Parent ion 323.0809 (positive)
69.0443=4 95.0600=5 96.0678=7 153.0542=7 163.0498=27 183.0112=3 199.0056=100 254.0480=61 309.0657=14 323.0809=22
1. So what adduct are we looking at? [M+H]+
2. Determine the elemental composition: C13H14N4O4S
3. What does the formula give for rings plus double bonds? 9
4. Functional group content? ester; methoxy; sulfonamide; benzene ring
5. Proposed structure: COC(=O)c1ccc(S(=O)(=O)N2CC(n3ccnn3)C2)cc1
6. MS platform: Orbitrap ID-X
7. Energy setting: NCE 20%
